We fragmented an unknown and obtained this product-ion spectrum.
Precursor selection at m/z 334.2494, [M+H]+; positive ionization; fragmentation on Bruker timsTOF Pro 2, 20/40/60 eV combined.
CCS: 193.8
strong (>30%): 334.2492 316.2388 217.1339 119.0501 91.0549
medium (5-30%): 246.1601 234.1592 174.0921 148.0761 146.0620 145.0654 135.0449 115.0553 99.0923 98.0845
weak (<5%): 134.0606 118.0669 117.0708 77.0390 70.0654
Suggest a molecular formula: C19H31N3O2. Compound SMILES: CC(C)C(C)(O)CNC(=O)c1cccc(CN2CCN(C)CC2)c1. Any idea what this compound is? N-(2-hydroxy-2,3-dimethylbutyl)-3-[(4-methylpiperazin-1-yl)methyl]benzamide.
